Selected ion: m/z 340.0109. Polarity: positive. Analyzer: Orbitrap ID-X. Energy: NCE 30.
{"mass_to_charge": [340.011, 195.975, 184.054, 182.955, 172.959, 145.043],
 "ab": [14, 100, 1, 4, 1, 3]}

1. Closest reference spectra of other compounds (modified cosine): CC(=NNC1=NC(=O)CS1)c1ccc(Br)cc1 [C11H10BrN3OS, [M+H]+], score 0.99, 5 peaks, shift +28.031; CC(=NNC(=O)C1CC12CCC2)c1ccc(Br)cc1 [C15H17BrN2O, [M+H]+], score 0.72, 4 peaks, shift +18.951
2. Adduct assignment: [M+H]+
3. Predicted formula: C13H14BrN3OS
4. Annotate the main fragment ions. 195.975 C8H7BrN+
5. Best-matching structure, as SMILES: c1cc(Br)ccc1C(C)=NNC1=NC(=O)C(CC)S1
